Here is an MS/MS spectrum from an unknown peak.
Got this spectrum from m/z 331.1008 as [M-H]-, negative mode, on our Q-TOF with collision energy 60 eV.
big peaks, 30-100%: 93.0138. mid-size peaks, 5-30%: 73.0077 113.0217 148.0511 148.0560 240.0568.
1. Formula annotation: C16H14F2N4O2
2. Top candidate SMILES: O=C1CN(c2ccc(NC(=O)c3cc(F)ccc3F)cn2)CCN1
